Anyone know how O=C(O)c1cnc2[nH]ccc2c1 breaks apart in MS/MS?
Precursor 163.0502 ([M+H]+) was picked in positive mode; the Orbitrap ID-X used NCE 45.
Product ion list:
Intense at m/z 135.0551 119.0601 117.0444.
Moderate at m/z 163.0501 92.0492 90.0335 65.0383.
Faint at m/z 145.0394 118.0523 108.0440 107.0601 63.0227 45.0333.
